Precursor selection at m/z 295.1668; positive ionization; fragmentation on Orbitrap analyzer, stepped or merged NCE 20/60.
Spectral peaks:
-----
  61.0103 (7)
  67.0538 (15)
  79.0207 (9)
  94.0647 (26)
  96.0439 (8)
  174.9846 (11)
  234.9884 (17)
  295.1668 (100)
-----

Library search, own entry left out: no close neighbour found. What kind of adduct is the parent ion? [M+H-H2O]+. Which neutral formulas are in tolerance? C16H20N6O (+0.7 ppm), C15H30ClFOS (+3.5 ppm), C21H22F2 (+3.6 ppm); 15 CHNOPSFCl formulas within 5 ppm. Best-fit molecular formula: C16H20N6O. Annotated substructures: amide, pyrazole. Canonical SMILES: n1c(C)c(-c2cc(C(=O)NCCn3cccc3)[nH]n2)c(C)n1C.
